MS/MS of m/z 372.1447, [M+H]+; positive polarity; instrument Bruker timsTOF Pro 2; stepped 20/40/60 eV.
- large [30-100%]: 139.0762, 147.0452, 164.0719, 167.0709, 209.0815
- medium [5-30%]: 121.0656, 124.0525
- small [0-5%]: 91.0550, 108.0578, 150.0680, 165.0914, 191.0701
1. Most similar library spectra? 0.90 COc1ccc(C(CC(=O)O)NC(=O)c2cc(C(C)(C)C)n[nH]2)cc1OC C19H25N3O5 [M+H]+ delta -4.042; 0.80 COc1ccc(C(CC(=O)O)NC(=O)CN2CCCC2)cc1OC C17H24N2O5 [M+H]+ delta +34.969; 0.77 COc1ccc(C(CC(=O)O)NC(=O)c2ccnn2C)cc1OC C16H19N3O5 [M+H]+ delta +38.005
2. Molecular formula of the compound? C20H21NO6
3. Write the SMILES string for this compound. c1(OC)cc(C(CC(=O)O)NC(=O)c2ccc3c(c2)CCO3)ccc1OC
